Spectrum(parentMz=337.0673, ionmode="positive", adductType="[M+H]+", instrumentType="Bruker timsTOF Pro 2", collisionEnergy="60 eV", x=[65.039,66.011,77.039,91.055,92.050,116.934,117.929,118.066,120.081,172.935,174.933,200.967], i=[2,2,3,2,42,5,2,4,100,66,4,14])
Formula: C14H17BrN4O
Smiles: CCn1cc(Br)c(C(=O)NCCc2ncccc2C)n1
